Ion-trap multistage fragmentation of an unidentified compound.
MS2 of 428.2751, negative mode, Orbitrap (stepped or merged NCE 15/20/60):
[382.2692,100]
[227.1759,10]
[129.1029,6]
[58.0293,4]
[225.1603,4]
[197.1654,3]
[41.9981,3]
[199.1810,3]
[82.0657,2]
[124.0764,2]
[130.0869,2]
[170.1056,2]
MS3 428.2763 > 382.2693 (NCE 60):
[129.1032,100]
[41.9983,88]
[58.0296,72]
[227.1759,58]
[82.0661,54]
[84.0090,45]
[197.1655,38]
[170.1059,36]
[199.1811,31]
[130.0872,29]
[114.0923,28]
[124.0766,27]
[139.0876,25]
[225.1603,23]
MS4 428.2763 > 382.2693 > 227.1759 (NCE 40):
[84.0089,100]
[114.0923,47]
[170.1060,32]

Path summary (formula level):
C21H38N3O6- -(CH2O2)-> C20H36N3O4- -(C8H13NO2)-> C12H23N2O2-
So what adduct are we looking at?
[M+HCOO]-
What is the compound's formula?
C20H37N3O4
Canonical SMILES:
C(C(C)C)C(NC(=O)C(CC(C)C)NC(C)=O)C(=O)NC(C=O)CCCC
Identity:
Calpain inhibitor I
